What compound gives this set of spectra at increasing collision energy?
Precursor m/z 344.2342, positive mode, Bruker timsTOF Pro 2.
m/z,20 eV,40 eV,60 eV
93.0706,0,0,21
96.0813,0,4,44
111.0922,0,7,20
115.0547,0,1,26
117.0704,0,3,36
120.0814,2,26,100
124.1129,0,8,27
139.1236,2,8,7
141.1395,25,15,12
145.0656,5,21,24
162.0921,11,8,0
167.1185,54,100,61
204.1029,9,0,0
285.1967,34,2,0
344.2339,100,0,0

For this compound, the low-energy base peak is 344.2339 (C20H30N3O2+) and the high-energy base peak is 120.0814 (C8H10N+).
What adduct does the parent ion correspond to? [M+H]+
Formula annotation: C20H29N3O2
Structure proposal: CC(=O)NC(CC(=O)N1CC2CCCN2CC1C)c1ccc(C)cc1
State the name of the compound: N-(3-{3-methyl-octahydropyrrolo[1,2-a]pyrazin-2-yl}-1-(4-methylphenyl)-3-oxopropyl)acetamide
